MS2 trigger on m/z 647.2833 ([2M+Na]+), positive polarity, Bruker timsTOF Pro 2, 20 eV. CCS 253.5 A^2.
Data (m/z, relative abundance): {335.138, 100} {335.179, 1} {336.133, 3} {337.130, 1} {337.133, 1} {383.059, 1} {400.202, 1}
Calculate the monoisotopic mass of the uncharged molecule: 312.1474. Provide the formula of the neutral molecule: C18H20N2O3. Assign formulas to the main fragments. 335.138 C18H20N2NaO3+.
